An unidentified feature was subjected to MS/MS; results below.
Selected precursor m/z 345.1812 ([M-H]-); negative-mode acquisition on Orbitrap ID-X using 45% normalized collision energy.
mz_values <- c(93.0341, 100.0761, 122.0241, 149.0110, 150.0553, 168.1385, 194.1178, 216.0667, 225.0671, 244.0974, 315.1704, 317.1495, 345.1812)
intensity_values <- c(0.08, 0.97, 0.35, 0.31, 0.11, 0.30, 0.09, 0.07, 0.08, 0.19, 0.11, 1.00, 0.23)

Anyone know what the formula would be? C19H26N2O4
Q: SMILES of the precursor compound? CC(C)(C)C(=O)N1CCC(C(=O)Nc2ccc3c(c2)OCCO3)CC1
